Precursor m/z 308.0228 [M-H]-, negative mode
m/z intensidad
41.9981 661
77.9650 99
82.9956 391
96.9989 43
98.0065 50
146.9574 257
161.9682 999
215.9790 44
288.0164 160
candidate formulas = C8H18Cl2FN3S2 (-0.8 ppm), C15H8N3O3P (-0.8 ppm), C11H13F2NO3S2 (-1.3 ppm), C8H10Cl2FN7O (-2.3 ppm), C11H8ClF4N3O (+2.8 ppm); 30 CHNOPSFCl formulas within 5 ppm
formula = C11H13F2NO3S2
diagnostic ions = 41.9981 = cyanate
smiles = O=C(NS(=O)(=O)c1ccsc1)C1CCCC(F)(F)C1
instrument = Orbitrap ID-X
collision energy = 60% (normalized)
